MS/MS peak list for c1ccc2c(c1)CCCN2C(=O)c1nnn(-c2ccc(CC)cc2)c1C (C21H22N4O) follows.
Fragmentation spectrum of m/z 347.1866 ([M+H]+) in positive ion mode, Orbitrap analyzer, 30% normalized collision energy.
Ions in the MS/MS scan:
+++ 30-100%: 146.0962. ++ 5-30%: 158.0962, 160.0756, 186.0913, 188.1069, 319.1803. + 0-5%: 132.0806, 158.0599, 262.1464, 276.1621, 291.1858.
